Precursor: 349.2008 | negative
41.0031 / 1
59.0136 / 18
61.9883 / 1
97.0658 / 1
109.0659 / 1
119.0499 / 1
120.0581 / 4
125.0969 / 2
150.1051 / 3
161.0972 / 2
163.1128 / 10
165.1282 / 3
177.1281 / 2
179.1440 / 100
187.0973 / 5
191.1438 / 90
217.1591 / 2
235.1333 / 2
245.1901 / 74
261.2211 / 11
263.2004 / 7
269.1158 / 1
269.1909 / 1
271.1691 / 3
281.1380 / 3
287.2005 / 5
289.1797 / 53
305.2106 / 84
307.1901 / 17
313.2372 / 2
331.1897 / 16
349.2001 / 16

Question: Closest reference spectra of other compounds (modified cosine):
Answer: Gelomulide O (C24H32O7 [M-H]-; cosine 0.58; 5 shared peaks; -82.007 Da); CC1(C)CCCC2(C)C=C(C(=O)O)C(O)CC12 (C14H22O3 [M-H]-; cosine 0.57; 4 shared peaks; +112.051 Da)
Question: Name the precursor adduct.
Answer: [M-H]-
Question: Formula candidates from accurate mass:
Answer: C14H31N4O4P (-0.6 ppm), C18H32F2O2S (-2.9 ppm), C18H29F3O3 (+3.4 ppm), C20H30O5 (-3.6 ppm), C16H26N6O3 (+4.1 ppm); 12 CHNOPSFCl formulas within 5 ppm
Question: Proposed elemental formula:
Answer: C20H30O5
Question: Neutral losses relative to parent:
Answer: CO2 (carbon dioxide) to 305.2106
Question: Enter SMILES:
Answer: CCC=CCC1C(=O)C=CC1(CCCCCCCC(=O)O)OC(C)=O
Question: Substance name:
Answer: 2-Cyclopentene-1-octanoic acid, 1-(acetyloxy)-4-oxo-5-[(2Z)-2-penten-1-yl]-
Question: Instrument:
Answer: Orbitrap ID-X, MSn scans merged into one pseudo-MS2
Question: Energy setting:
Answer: merged NCE 20/30/40/60
